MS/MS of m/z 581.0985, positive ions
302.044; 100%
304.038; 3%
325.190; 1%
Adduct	[2M+Na]+
Neutral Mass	279.0541
Formula	C11H12F3NO2S
Instrument	Bruker timsTOF Pro 2
Collision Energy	40 eV
Ccs	229.8
